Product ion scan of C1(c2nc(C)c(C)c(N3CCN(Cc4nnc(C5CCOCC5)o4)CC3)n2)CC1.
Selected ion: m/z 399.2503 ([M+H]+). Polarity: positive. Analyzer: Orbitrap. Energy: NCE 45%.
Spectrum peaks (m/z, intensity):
399.250|0.086 C21H31N6O2+ / 245.176|0.955 C14H21N4+ / 216.150|0.177 C13H18N3+ / 190.134|1.000 C11H16N3+ / 188.118|0.089 C11H14N3+ / 164.118|0.248 C9H14N3+ / 82.065|0.219 C5H8N+
